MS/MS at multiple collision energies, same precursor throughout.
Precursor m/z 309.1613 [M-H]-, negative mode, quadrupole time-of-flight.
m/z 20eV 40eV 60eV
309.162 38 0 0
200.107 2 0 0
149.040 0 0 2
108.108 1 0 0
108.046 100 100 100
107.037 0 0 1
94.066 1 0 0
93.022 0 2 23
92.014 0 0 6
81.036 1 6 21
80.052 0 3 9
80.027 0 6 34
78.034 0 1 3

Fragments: 108.046 C6H6NO-; 93.022 C5H3NO-
Formula: C19H22N2O2
Smiles: C1CCCC1C(NC(=O)c1cccc(=O)n1C)c1ccccc1
